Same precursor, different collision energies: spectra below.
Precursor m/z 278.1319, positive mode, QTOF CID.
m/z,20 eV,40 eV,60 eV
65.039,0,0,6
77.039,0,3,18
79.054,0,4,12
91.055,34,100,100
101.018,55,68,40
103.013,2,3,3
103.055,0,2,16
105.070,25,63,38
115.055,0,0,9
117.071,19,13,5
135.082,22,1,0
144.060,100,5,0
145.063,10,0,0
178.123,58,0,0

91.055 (C7H7+) becomes the base peak at high energy, while 144.060 (C5H10N3S+) holds that role at low energy.
1. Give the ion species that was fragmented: [M+H]+
2. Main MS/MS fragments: 178.123 C11H16NO+; 144.060 C5H10N3S+; 135.082 C9H11O+; 117.071 C9H9+; 105.070 C8H9+; 103.055 C8H7+; 101.018 C3H5N2S+; 91.055 C7H7+
3. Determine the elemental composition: C14H19N3OS
4. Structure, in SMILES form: s1c(C)nnc1CN(C)C(CCO)c1ccccc1
